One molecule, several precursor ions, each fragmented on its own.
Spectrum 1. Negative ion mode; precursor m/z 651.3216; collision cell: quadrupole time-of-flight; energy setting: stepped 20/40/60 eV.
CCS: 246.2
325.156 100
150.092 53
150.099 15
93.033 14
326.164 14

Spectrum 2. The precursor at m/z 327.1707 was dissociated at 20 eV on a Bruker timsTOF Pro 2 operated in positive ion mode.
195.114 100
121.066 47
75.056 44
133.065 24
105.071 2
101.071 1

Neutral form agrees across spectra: 326.1644 from 651.3216 as [2M-H]-, 326.1634 from 327.1707 as [M+H]+.
{"formula": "C19H22N2O3", "fragments": "from the [2M-H]- precursor, 325.156 C19H21N2O3-, 150.092 C9H12NO-, 93.033 C6H5O-", "smiles": "Cc1ccc2c(c1)C(NC(=O)N(C)C(C)c1cccc(O)c1)CO2"}
